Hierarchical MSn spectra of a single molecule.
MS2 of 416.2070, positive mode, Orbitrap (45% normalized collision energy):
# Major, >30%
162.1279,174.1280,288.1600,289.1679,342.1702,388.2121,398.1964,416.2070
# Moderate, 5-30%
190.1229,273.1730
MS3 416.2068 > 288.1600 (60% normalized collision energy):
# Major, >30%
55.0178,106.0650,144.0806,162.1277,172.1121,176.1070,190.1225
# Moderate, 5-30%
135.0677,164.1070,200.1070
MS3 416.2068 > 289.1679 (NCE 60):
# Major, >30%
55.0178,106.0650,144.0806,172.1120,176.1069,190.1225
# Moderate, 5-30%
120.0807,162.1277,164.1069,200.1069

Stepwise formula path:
C23H30NO6+ -(C6H8O3)-> C17H22NO3+
C23H30NO6+ -(C6H7O3)-> C17H23NO3+
Q: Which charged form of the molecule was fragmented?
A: [M+H]+
Q: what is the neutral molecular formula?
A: C23H29NO6
Q: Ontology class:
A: Azepanes
Q: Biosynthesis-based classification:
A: Alkaloids > Ornithine alkaloids > Stemona alkaloids
Q: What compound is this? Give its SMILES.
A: COC1=C(C)C(=O)OC12C(=O)C(C)=C1CCCCN3C(C4CC(C)C(=O)O4)CCC132
Q: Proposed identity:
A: Protostemotinine
